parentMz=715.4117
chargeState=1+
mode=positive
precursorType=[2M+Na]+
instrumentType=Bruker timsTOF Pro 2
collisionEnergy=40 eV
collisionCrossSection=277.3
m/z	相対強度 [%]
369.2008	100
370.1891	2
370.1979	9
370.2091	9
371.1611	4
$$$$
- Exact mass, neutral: 346.2117
- Identify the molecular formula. C17H26N6O2
- Peak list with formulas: 369.2008 C17H26N6NaO2+
